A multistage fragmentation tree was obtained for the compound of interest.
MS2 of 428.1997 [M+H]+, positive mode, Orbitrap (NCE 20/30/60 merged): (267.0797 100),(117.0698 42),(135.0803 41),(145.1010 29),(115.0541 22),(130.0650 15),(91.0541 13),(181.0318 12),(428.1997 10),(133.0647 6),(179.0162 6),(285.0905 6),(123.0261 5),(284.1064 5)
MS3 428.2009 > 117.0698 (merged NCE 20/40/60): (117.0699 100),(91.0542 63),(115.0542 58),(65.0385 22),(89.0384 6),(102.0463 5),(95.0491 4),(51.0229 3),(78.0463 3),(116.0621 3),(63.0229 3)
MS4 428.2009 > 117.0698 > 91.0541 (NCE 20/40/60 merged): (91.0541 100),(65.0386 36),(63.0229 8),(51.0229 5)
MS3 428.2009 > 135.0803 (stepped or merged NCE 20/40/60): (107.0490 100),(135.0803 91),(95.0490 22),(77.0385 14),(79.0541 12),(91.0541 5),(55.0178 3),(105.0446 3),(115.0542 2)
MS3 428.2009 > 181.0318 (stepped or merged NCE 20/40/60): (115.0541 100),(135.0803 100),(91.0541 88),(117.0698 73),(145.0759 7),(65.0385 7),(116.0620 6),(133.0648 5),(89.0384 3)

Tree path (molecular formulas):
C23H30N3O3S+ -(C14H21N3O3S)-> C9H9+ -(C2H2)-> C7H7+
C23H30N3O3S+ -(C14H21N3O)-> C9H9O2S+
{"formula": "C23H29N3O3S", "smiles": "CN(C)S(=O)(=O)c1cccc2c1CCN(C(=O)NCC1(Cc3ccccc3)CC1)C2"}
